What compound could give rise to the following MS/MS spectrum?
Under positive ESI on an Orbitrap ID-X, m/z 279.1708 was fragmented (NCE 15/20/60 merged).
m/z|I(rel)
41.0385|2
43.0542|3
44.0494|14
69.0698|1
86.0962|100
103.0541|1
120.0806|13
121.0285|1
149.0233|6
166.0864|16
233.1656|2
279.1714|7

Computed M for [M+H]+: 279.1708 - 1.0073 = 278.1635
Candidates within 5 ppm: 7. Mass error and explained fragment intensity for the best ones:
C8H22N8OS -0.7 ppm, 85%
C15H22N2O3 +1.7 ppm, 100%
C13H24F2N2S +2.5 ppm, 79%
C10H23ClN6O +4.8 ppm, 90%
Alternative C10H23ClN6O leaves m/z 233.1656 unexplained; C15H22N2O3 annotates it as C14H21N2O+.
C15H22N2O3 is favoured by the fragmentation data (+1.7 ppm; RDBE 6).
Assign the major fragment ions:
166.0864 C9H12NO2+, loss of C6H11NO
120.0806 C8H10N+, loss of C7H13NO3; phenylalanine immonium
86.0962 C5H12N+, loss of C10H11NO3; leucine/isoleucine immonium
44.0494 C2H6N+, loss of C13H17NO3
The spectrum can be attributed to H-leu-phe-oh, C15H22N2O3, CC(C)CC(N)C(=O)NC(Cc1ccccc1)C(=O)O.
Assigned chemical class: Amino acids, peptides, and analogues
